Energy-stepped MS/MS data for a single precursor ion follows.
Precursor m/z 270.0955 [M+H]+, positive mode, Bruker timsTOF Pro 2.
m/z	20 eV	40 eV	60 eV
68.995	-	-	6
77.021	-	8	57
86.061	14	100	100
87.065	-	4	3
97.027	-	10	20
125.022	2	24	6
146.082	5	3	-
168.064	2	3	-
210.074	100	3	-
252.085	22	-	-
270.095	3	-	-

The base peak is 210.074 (C8H11F3NO2+) when the collision energy is low and 86.061 (C4H8NO+) when it is high.
FRAGMENTS: 252.085 C10H13F3NO3+; 210.074 C8H11F3NO2+; 125.022 C4H4F3O+; 97.027 C3H4F3+; 86.061 C4H8NO+; 77.021 C3H3F2+
FORMULA: C10H14F3NO4
SMILES: O=C(O)CC1COCCN1C(=O)CCC(F)(F)F
NAME: 2-[4-(4,4,4-trifluorobutanoyl)morpholin-3-yl]acetic acid
